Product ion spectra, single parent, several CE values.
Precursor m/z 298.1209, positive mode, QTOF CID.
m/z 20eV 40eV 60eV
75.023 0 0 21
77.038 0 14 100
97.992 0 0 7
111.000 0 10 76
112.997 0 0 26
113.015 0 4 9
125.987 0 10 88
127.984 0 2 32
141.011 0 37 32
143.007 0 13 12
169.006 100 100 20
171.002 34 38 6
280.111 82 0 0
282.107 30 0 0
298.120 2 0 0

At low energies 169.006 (C8H6ClO2+) dominates the spectrum; 77.038 (C6H5+) does so at high energies.
Ionization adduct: [M+H]+. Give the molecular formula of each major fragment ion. 280.111 C15H19ClNO2+; 169.006 C8H6ClO2+; 141.011 C7H6ClO+; 125.987 C6H3ClO+; 111.000 C6H4Cl+; 77.038 C6H5+; 75.023 C6H3+. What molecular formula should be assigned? C15H20ClNO3. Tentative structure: COc1cc(C(=O)N2CCCC2C(C)(C)O)ccc1Cl.
